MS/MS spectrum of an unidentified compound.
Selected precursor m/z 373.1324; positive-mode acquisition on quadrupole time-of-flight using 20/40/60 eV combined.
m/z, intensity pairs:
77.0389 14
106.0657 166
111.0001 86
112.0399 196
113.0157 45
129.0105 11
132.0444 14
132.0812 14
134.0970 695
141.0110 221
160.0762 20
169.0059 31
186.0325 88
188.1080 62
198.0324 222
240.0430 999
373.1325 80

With [M+H]+ as the ion type, we get M = 373.1324 - 1.0073 = 372.1251.
112 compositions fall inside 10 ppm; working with C20H21ClN2O3 (+2.8 ppm; RDBE 11).
MS2 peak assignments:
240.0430 C11H11ClNO3+, loss of C9H11N
198.0324 C9H9ClNO2+, loss of C11H13NO
188.1080 C12H14NO+, loss of C8H8ClNO2
186.0325 C8H9ClNO2+, loss of C12H13NO
141.0110 C7H6ClO+, loss of C13H16N2O2
134.0970 C9H12N+, loss of C11H10ClNO3
112.0399 C5H6NO2+, loss of C15H16ClNO
111.0001 C6H4Cl+, loss of C14H18N2O3
106.0657 C7H8N+, loss of C13H14ClNO3
Explained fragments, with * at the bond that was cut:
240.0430 *C(=O)CCNC(=O)COc1cccc(Cl)c1
198.0324 *CNC(=O)COc1cccc(Cl)c1
188.1080 *CCC(=O)N1CCCc2ccccc21
186.0325 *NC(=O)COc1cccc(Cl)c1
Compound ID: 2-(3-chlorophenoxy)-N-[3-oxo-3-(1,2,3,4-tetrahydroquinolin-1-yl)propyl]acetamide; molecular formula C20H21ClN2O3; SMILES O=C(COc1cccc(Cl)c1)NCCC(=O)N1CCCc2ccccc21
